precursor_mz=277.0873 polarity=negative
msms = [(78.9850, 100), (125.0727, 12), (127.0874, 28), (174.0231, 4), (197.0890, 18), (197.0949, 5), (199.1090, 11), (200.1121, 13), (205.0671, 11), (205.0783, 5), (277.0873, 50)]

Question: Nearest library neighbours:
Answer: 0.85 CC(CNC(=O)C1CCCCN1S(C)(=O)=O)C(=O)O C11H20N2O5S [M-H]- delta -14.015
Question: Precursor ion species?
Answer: [M-H]-
Question: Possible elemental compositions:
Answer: C11H14N6OS (-1.5 ppm), C11H20ClN2O2P (-1.9 ppm), C6H14F4N6S (+3.2 ppm), C10H18N2O5S (+3.4 ppm); 33 CHNOPSFCl formulas within 10 ppm
Question: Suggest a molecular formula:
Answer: C10H18N2O5S
Question: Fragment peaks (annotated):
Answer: 205.0783 C8H15NO3S-, 205.0671 C7H13N2O3S-, 199.1090 C9H15N2O3-, 174.0231 C6H8NO3S-, 127.0874 C6H11N2O-, 125.0727 C6H9N2O-, 78.9850 CH3O2S-
Question: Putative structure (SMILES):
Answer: CN(CCC(=O)O)C(=O)C1CCCN1S(C)(=O)=O
Question: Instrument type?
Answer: Bruker timsTOF Pro 2
Question: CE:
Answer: 20/40/60 eV combined
Question: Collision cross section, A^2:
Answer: 169.0
